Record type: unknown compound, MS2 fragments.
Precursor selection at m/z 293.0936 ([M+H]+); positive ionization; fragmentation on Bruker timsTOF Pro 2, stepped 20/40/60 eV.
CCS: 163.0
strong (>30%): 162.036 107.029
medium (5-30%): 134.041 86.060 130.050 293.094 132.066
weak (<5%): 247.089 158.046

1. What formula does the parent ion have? C14H14FN2O4+
2. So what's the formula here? C14H13FN2O4
3. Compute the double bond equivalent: 9
4. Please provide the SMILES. c1(F)cccc2[nH]c(C(=O)N3CCOC(C(=O)O)C3)cc12
